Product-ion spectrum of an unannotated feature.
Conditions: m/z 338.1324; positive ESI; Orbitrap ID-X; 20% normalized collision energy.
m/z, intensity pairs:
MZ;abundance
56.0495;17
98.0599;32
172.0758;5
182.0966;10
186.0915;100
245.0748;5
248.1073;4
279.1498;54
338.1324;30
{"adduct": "[M+H]+", "fragments": "279.1498 C18H19N2O+, 186.0915 C12H12NO+, 98.0599 C5H8NO+", "formula": "C19H19N3OS", "rdbe": "12", "groups": "amide; benzene ring", "smiles": "c1cccc(C2NC(=S)N(C)C(C)=C2C(=O)Nc2ccccc2)c1"}
